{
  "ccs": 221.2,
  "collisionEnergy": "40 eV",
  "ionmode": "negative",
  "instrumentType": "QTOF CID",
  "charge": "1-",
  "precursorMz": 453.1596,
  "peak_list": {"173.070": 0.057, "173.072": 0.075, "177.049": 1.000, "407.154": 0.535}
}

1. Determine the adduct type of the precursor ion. [M+HCOO]-
2. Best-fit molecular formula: C22H24N4O2S
3. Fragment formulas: 407.154 C22H23N4O2S-, 177.049 C9H9N2S-, 173.072 C10H9N2O-
4. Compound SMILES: Cc1nc(-c2cc(C(=O)NC3CCN(C(=O)c4ccccc4)CC3)n(C)c2)cs1
